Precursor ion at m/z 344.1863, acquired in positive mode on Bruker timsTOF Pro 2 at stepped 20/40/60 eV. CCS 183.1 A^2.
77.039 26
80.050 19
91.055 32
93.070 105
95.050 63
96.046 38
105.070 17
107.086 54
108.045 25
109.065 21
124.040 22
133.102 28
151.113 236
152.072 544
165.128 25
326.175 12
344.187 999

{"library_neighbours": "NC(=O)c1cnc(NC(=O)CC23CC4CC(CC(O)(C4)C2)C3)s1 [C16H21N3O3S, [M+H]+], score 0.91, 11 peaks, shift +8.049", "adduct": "[M+H]+", "formula": "C20H25NO4", "diagnostic_ions": "77.039 = phenyl", "name": "N-(2,3-dihydro-1,4-benzodioxin-5-yl)-2-(3-hydroxyadamantan-1-yl)acetamide", "smiles": "O=C(CC12CC3CC(CC(O)(C3)C1)C2)Nc1cccc2c1OCCO2"}
